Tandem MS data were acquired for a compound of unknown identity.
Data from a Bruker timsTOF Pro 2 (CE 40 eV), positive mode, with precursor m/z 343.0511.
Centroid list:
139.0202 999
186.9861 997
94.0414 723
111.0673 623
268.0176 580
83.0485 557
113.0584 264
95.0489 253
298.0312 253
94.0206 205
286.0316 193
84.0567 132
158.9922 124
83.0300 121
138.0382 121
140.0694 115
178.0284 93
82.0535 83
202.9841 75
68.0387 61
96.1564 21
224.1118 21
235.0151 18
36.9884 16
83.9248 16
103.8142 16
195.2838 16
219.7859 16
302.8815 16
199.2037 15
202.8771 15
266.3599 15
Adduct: [M+H]+
Formula: C12H11FN4O5S
Smiles: NC(=O)Cn1cc(NS(=O)(=O)c2cc(F)cc(C(=O)O)c2)cn1
